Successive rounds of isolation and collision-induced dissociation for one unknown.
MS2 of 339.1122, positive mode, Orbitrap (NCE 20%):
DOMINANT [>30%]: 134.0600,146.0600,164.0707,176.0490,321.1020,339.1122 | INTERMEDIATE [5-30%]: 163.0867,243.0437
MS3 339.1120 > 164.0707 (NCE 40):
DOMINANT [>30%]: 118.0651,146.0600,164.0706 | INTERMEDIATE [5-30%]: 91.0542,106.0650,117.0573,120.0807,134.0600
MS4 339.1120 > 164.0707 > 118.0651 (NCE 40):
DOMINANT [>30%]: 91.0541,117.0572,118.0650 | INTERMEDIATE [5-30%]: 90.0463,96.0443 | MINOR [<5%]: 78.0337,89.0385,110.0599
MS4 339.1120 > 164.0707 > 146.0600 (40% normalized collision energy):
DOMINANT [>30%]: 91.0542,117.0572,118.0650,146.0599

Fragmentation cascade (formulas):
C14H19N4O4S+ -(C5H9N3O2S)-> C9H10NO2+ -(CH2O2)-> C8H8N+
C14H19N4O4S+ -(C5H9N3O2S)-> C9H10NO2+ -(H2O)-> C9H8NO+
1. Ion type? [M+H]+
2. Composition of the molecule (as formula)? C14H18N4O4S
3. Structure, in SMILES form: Cc1cnn(C)c1S(=O)(=O)NCC(Cc1ccccn1)C(=O)O
